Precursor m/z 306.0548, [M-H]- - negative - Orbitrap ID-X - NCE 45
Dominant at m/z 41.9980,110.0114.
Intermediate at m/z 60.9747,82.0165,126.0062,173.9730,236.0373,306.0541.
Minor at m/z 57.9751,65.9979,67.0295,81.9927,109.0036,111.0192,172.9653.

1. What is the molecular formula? C13H13N3O4S
2. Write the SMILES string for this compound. O=S(=O)(c1c[nH]c(=O)[nH]c1=O)N1CCc2ccccc2C1
